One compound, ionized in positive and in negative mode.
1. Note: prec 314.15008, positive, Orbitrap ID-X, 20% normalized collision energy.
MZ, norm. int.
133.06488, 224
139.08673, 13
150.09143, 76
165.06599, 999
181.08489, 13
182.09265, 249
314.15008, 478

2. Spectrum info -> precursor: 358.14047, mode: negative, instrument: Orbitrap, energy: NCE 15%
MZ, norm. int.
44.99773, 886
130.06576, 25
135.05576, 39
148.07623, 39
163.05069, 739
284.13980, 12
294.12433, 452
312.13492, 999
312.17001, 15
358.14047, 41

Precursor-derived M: 313.1428 from 314.15008 as [M+H]+, 313.1423 from 358.14047 as [M+HCOO]-.
{"formula": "C17H19N3O3", "fragments": "from the [M+HCOO]- precursor, 312.13492 C17H18N3O3-, 294.12433 C17H16N3O2-, 163.05069 C8H7N2O2-, 148.07623 C9H10NO-, 135.05576 C7H7N2O-", "smiles": "c1ccc2c(c1)C(NC(=O)NCc1ccnc(OC)c1)C(O)C2"}
